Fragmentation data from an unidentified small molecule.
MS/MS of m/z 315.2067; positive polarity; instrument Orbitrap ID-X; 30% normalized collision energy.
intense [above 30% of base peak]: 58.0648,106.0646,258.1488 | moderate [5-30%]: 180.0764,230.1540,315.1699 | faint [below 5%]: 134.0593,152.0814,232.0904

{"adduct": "[M+H]+", "precursor_ion": "C19H27N2O2+", "fragments": "258.1488 C16H20NO2+; 230.1540 C15H20NO+; 106.0646 C7H8N+; 58.0648 C3H8N+", "formula": "C19H26N2O2", "smiles": "O=C(CCC1CCCC1)Nc1ccc(CC(=O)NC2CC2)cc1"}
